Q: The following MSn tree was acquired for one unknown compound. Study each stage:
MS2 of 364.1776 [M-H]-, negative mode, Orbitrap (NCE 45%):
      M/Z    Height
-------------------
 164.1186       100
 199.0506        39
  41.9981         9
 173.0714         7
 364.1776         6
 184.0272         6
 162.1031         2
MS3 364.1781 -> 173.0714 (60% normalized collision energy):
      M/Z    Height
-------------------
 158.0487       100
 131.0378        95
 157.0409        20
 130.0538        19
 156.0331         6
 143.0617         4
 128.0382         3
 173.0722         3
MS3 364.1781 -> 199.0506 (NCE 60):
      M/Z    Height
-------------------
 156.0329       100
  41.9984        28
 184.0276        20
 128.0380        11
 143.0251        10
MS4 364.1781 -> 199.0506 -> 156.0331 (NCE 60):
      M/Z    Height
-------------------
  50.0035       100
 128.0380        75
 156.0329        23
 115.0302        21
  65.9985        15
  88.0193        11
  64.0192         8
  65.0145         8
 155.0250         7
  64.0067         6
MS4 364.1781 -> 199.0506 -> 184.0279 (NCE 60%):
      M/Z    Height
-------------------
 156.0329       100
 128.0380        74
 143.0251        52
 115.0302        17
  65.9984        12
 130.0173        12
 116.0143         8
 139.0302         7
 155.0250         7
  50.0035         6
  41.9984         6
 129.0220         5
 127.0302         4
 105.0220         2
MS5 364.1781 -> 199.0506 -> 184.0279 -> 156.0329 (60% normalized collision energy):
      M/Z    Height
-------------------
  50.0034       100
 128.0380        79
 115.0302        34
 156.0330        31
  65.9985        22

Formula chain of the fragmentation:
C20H22N5O2- -(C10H13N3O)-> C10H9N2O-
C20H22N5O2- -(C9H15N3)-> C11H7N2O2- -(C2H3O)-> C9H4N2O-
C20H22N5O2- -(C9H15N3)-> C11H7N2O2- -(CH3)-> C10H4N2O2- -(CO)-> C9H4N2O-
So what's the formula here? C20H23N5O2. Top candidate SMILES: Cc1[nH]ncc1C1CCN(C(=O)Nc2ccc3ccc(=O)n(C)c3c2)CC1.
